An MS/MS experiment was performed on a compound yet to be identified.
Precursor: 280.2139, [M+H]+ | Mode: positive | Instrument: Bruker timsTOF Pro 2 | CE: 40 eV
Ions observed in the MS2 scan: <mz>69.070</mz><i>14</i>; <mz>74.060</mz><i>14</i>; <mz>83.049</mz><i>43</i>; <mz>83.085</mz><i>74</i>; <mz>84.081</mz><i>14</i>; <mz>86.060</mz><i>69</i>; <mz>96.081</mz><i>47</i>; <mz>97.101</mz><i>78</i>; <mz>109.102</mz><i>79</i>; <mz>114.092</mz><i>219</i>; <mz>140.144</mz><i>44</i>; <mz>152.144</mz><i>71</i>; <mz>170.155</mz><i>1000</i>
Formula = C14H25N5O
Smiles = CC(C)(C)C1CCN(Cc2nnnn2C2CC2)CC1O
